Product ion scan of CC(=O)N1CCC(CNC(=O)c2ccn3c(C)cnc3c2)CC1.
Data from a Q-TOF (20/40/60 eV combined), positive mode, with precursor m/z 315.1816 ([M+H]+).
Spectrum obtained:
	315.184 (100) C17H23N4O2+
	159.057 (96) C9H7N2O+
	131.061 (32) C8H7N2+
	104.050 (12) C7H6N+
